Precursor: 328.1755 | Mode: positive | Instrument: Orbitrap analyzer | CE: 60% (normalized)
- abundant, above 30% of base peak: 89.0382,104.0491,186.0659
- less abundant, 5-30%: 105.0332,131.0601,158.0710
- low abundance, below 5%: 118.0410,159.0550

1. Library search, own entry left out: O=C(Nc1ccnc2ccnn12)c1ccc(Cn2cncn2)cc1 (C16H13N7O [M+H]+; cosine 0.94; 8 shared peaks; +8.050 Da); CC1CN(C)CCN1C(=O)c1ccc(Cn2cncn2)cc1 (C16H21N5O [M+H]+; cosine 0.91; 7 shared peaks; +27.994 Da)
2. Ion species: [M+H]+
3. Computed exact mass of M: 327.1695
4. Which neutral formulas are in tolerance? C12H22ClN9 (-1.4 ppm), C10H26N5O5P (+3.3 ppm), C17H21N5O2 (-4.0 ppm), C17H26FNO2S (+4.3 ppm); 16 CHNOPSFCl formulas within 5 ppm
5. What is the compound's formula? C17H21N5O2
6. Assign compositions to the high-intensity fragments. 186.0659 C10H8N3O+; 158.0710 C9H8N3+; 105.0332 C7H5O+; 104.0491 C7H6N+; 89.0382 C7H5+
7. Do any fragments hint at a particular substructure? 105.0332 = benzoyl
8. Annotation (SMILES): CN(C)C(=O)C1CCCN1C(=O)c1ccc(Cn2cncn2)cc1
